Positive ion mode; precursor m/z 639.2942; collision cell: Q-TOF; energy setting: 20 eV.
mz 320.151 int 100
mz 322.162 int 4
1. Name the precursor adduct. [2M+H]+
2. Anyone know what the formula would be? C18H17N5O
